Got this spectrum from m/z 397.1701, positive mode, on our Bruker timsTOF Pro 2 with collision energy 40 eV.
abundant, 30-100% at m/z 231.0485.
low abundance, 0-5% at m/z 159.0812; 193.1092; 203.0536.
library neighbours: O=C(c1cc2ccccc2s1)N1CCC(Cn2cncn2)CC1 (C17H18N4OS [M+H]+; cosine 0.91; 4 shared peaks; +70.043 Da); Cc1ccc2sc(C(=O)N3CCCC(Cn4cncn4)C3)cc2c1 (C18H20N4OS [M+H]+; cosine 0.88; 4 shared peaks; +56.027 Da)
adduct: [M+H]+
formula: C21H24N4O2S
fragments: 231.0485 C13H11O2S+; 203.0536 C12H11OS+; 193.1092 C9H13N4O+
smiles: COc1ccc(-c2cc(C(=O)N3CCN(c4nccn4C)CC3)sc2C)cc1
